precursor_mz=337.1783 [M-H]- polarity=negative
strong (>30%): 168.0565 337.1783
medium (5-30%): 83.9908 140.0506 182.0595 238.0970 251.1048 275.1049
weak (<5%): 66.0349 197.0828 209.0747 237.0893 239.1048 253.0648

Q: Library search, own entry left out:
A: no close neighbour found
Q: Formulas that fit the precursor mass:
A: C18H22N6O (+0.2 ppm), C10H24ClFN10 (-0.7 ppm), C18H30N2S2 (+1.6 ppm), C15H23FN6O2 (-3.2 ppm), C13H22F4N6 (+4.0 ppm); 20 CHNOPSFCl formulas within 5 ppm
Q: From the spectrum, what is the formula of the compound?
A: C18H22N6O
Q: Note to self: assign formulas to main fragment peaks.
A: 275.1049 C15H11N6-, 251.1048 C13H11N6-
Q: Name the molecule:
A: 4-methoxy-1-[4-methyl-5-(3-phenyl-1H-pyrazol-5-yl)-4H-1,2,4-triazol-3-yl]piperidine
Q: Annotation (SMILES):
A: COC1CCN(c2nnc(-c3cc(-c4ccccc4)n[nH]3)n2C)CC1
Q: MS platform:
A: Orbitrap ID-X, MSn scans merged into one pseudo-MS2
Q: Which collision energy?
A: stepped or merged NCE 20/40/60
